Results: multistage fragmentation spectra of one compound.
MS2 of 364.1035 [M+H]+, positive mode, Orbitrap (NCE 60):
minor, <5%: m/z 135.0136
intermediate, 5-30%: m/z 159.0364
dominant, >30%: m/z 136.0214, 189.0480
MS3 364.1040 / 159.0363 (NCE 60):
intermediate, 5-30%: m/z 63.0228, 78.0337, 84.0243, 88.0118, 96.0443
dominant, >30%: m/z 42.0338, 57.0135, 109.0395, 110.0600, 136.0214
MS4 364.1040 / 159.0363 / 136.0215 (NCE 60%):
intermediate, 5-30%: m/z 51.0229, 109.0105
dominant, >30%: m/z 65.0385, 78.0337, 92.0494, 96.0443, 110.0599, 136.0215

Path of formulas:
C16H16F2N5OS+, minus C10H11N3S gives C6H5F2N2O+
- Which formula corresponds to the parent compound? C16H15F2N5OS
- What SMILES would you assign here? Cn1ncc(C(=O)NCCc2nc(-c3ccccn3)cs2)c1C(F)F
